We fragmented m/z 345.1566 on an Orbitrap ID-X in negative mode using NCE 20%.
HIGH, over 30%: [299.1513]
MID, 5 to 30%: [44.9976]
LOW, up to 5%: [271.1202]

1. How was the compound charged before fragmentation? [M+HCOO]-
2. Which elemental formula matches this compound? C16H20N4O2
3. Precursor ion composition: C17H21N4O4-
4. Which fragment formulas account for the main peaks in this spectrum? 299.1513 C16H19N4O2-
5. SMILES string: CCOc1ncccc1CNC(=O)c1n[nH]c2c1CCCC2
6. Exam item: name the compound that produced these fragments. N-[(2-ETHOXYPYRIDIN-3-YL)METHYL]-4,5,6,7-TETRAHYDRO-1H-INDAZOLE-3-CARBOXAMIDE
